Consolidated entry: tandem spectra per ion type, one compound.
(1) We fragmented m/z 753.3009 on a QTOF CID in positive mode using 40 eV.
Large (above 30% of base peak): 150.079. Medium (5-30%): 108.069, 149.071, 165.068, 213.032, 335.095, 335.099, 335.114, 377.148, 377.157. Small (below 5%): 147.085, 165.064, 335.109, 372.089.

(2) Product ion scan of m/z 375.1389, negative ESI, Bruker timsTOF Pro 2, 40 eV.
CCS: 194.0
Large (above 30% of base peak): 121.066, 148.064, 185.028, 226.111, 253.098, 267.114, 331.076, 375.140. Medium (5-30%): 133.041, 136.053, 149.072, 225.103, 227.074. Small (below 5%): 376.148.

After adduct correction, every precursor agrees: 376.1468 from 753.3009 as [2M+H]+; 376.1462 from 375.1389 as [M-H]-.
1. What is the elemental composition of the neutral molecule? C19H24N2O4S
2. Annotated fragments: from the [2M+H]+ precursor, 213.032 C8H9N2O3S+, 150.079 C8H10N2O+, 149.071 C8H9N2O+, 108.069 C6H8N2+
3. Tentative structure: CCCOc1cc(C)c(C)cc1S(=O)(=O)Nc1ccc(NC(C)=O)cc1
4. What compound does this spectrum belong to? N-[4-(4,5-dimethyl-2-propoxybenzenesulfonamido)phenyl]acetamide
